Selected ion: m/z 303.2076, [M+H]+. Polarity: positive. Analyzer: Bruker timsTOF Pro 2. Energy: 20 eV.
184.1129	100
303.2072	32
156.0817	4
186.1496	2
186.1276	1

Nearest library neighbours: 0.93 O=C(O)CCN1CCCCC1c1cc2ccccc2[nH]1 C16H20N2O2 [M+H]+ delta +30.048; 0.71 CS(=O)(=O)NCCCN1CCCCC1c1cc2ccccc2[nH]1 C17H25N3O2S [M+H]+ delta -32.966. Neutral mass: 302.1994. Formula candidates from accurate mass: C18H26N2O2 (+3.0 ppm), C13H27ClN6 (+5.8 ppm), C11H23FN8O (+8.1 ppm); 12 CHNOPSFCl formulas within 10 ppm. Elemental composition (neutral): C18H26N2O2. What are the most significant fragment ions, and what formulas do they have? 184.1129 C13H14N+, 156.0817 C11H10N+. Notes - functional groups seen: alcohol; tertiary amine; benzene ring; indole; piperidine. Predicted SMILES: CCOCC(O)CN1CCCCC1c1cc2ccccc2[nH]1.
